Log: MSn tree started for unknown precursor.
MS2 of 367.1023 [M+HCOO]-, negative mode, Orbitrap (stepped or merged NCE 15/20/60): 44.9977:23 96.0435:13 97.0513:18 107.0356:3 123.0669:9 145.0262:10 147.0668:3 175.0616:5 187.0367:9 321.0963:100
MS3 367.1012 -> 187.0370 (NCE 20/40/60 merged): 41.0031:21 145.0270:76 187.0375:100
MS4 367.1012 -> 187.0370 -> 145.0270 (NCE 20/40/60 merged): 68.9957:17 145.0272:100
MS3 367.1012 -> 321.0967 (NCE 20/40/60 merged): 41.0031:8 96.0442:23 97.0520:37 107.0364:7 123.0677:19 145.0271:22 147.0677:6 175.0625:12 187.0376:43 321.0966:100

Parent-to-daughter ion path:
C16H14F3N4O3- -(C4H9FN4O3)-> C12H5F2-
C16H14F3N4O3- -(CH2O2)-> C15H12F3N4O-
Give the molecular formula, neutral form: C15H13F3N4O. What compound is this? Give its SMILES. Cc1nc(NCc2ccc(-c3cccc(C(F)(F)F)c3)o2)n[nH]1.
